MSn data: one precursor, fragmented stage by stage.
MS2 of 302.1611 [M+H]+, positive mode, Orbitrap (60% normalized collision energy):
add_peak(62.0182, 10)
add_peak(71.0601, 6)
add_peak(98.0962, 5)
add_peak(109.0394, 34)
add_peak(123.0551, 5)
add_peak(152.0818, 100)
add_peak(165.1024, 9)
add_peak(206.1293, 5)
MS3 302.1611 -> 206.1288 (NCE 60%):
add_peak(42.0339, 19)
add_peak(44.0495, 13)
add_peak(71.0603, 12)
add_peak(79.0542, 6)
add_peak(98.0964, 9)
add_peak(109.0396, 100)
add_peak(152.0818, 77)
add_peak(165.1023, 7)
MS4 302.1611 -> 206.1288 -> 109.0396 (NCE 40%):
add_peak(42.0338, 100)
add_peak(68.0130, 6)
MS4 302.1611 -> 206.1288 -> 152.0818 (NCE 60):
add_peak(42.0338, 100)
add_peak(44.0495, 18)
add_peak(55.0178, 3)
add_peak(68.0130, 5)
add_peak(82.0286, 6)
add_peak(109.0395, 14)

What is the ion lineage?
C15H20N5O2+ -(C4H4N2O)-> C11H16N3O+ -(C6H11N)-> C5H5N2O+
C15H20N5O2+ -(C4H4N2O)-> C11H16N3O+ -(C4H6)-> C7H10N3O+
1. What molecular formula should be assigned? C15H19N5O2
2. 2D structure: c1(OCC2CCCN(c3cc(=O)n(C)cn3)C2)ncccn1
